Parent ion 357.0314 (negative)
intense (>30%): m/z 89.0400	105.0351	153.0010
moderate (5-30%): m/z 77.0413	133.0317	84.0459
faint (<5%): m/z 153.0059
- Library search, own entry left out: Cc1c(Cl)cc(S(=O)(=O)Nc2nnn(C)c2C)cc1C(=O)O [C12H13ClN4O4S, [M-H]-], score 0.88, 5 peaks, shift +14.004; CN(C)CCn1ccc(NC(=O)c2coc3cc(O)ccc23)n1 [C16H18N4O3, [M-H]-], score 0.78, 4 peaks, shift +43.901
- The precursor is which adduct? [M-H]-
- What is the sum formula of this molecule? C14H15ClN2O5S
- Can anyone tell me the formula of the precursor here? C14H14ClN2O5S-
- Which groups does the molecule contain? carboxylic acid; sulfonamide; benzene ring; aryl chloride
- Inferred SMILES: CCc1onc(C)c1NS(=O)(=O)c1cc(Cl)c(C)c(C(=O)O)c1
- Which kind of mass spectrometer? Bruker timsTOF Pro 2
- CE: 60 eV
- CCS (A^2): 174.9
